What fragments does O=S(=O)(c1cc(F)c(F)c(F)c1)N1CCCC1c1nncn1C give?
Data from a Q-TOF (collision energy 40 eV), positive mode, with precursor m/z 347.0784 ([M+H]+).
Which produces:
strong (>30%): 131.0106 [C6H2F3+] 194.9727 [C6H2F3O2S+] 264.0305 [C10H9F3NO2S+]
medium (5-30%): 84.0558 [C3H6N3+] 159.0171
weak (<5%): 150.9828 [C5H2F3S+]
CCS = 172.4
